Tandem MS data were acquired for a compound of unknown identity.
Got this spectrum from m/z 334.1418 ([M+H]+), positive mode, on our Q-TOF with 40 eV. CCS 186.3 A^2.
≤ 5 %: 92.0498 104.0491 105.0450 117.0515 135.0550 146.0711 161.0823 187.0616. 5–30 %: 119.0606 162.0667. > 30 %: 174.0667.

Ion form [M+H]+; neutral M computed as 334.1418 - 1.0073 = 333.1345.
formula_candidates=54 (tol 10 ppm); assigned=C17H15N7O; error=+2.1 ppm; rdbe=14
Taking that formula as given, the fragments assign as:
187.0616 C9H7N4O+, loss of C8H9N3
174.0667 C9H8N3O+, loss of C8H8N4
162.0667 C8H8N3O+, loss of C9H8N4
161.0823 C8H9N4+, loss of C9H7N3O
Parts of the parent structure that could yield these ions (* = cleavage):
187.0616 *C(=O)Nc1ccc(-c2nnc[nH]2)cc1
174.0667 *C(=O)c1cnn(C)c1-n1cccc1
162.0667 *C(=O)c1cnn(*)c1-n1cccc1
161.0823 *Nc1ccc(-c2nnc[nH]2)cc1
Spectrum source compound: Cn1ncc(C(=O)Nc2ccc(-c3nnc[nH]3)cc2)c1-n1cccc1, C17H15N7O.
